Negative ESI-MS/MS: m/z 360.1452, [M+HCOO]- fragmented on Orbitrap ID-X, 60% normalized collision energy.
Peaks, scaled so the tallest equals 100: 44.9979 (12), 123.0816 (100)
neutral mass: 315.1471
candidate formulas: C18H21NO4 (-0.2 ppm), C16H23F2NOS (+0.5 ppm), C9H23FN5O4P (-0.5 ppm), C13H24F3NO2S (-3.1 ppm); 18 CHNOPSFCl formulas within 5 ppm
formula: C18H21NO4
precursor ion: C19H22NO6-
smiles: CCOC(=O)c1ccc(NC(=O)CCc2ccc(CC)o2)cc1
